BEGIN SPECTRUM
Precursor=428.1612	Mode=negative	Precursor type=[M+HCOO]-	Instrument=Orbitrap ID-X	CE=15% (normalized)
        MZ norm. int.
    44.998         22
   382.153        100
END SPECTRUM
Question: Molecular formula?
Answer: C24H21N3O2
Question: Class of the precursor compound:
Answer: Indoles
Question: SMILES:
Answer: O=C(NCCc1c[nH]c2ccccc12)c1cc2occc2n1Cc1ccccc1
